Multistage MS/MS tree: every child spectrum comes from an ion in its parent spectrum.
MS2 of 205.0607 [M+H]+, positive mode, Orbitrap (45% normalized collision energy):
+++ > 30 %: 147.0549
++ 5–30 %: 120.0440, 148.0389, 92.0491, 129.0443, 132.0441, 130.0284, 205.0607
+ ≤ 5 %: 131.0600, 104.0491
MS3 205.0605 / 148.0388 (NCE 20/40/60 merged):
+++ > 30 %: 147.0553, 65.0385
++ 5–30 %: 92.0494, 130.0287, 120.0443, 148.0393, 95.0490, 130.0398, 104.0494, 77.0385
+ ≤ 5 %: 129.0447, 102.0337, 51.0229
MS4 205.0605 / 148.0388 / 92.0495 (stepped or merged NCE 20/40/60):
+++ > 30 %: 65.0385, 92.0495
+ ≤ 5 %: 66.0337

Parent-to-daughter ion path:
C10H9N2O3+, minus C2H3NO gives C8H6NO2+, minus C2O2 gives C6H6N+
FORMULA	C10H8N2O3
CLASS	Diazanaphthalenes
SMILES	n1(CC(=O)O)cnc2ccccc2c1=O
